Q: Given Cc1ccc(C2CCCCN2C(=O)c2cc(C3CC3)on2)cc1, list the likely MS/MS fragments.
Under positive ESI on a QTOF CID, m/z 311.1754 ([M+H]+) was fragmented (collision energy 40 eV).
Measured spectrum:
- 30-100%: 105.0701, 136.0398, 159.1174
- 5-30%: 69.0335, 77.0385, 79.0544, 103.0545, 117.0705, 129.0700, 130.0771, 131.0858, 144.0936
- 0-5%: 80.0492, 91.0540, 108.0444, 116.0617, 119.0859, 142.0783, 153.0664, 157.1017
Collision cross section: 176.7
